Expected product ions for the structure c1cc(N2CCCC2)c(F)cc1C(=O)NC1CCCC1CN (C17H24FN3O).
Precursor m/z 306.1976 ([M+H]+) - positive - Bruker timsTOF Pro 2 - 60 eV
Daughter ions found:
Large (30-100%) | 122.0407 [C7H5FN+] / 164.0878 [C10H11FN+] / 192.0828 [C11H11FNO+]
Medium (5-30%) | 95.0298 [C6H4F+] / 109.0453 [C7H6F+] / 115.0548 / 116.0507 / 135.0485 [C8H6FN+] / 136.0569 [C8H7FN+] / 144.0814 / 149.0638 [C9H8FN+] / 150.0360 [C8H5FNO+] / 162.0720 [C10H9FN+] / 163.0799 [C10H10FN+]
Small (0-5%) | 89.0389 / 102.0342 [C7H4N+] / 110.0404 [C6H5FN+] / 117.0707 / 143.0734 [C10H9N+] / 148.0563 [C9H7FN+]
